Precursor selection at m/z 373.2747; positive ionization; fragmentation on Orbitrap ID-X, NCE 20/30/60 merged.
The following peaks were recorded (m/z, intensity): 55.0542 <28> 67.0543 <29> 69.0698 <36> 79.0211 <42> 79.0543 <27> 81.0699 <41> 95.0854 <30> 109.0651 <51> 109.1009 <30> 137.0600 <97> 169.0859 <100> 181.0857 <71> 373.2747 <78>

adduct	[M+H-H2O]+
formula	C24H38O4
class	Lipids and lipid-like molecules / Prenol lipids
smiles	C1(C)C(=O)C(OC)=C(OC)C(O)C1CC=C(C)CCC=C(C)CCC=C(C)C
name	antroquinonol
